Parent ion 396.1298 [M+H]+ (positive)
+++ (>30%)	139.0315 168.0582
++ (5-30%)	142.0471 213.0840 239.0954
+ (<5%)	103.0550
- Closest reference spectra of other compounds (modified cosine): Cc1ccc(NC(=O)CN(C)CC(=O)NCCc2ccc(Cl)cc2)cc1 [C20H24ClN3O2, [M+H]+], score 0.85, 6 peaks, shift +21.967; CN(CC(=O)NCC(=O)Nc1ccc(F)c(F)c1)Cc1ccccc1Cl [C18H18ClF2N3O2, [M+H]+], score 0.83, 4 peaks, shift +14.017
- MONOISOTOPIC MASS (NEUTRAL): 395.1212
- MolecularFormula: C19H20ClF2N3O2
- How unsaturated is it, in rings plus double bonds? 10
- Molecular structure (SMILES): C(CNC(=O)CN(C)CC(=O)Nc1cc(F)cc(F)c1)c1ccc(Cl)cc1
- Instrument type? Bruker timsTOF Pro 2
- Which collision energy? 40 eV
- CCS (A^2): 189.1
